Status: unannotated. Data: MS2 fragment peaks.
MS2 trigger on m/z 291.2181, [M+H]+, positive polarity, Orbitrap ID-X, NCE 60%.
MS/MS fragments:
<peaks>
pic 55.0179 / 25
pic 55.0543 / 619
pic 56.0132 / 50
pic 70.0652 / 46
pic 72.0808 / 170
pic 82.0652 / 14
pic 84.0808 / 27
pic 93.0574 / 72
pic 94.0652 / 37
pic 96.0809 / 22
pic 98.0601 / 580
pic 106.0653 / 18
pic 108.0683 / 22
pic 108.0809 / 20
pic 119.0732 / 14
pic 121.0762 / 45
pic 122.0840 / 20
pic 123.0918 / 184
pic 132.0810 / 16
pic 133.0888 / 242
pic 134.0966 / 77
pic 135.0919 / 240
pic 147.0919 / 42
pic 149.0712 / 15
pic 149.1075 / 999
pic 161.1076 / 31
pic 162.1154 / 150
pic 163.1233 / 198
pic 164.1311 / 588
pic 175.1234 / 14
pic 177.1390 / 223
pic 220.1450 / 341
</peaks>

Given [M+H]+, one obtains M = 291.2181 - 1.0073 = 290.2108 Da.
3 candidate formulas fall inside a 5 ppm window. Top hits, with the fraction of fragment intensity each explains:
C16H26N4O +0.6 ppm, 100%
C16H34S2 +2.2 ppm, 12%
C13H27FN4O2 -3.4 ppm, 36%
Highest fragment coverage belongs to C16H26N4O, which deviates by +0.6 ppm and has RDBE 6.
Diagnostic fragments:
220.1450 C12H18N3O+, loss of pyrrolidine (C4H9N)
164.1311 C10H16N2+, loss of C6H11N2O
149.1075 C9H13N2+, loss of C7H14N2O
135.0919 C8H11N2+, loss of C8H16N2O
133.0888 C9H11N+, loss of C7H16N3O
98.0601 C5H8NO+, loss of C11H19N3
55.0543 C4H7+, loss of C12H20N4O
Putative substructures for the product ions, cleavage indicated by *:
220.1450 *C(=O)NCC(C)(C)c1ccc(N(C)C)nc1
164.1311 *C(C)(C)c1ccc(N(C)C)nc1
133.0888 *CC(C)(C)c1ccc(*)nc1
98.0601 *C(=O)N1CCCC1
So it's CN(C)c1ccc(C(C)(C)CNC(=O)N2CCCC2)cn1, which fits C16H26N4O.
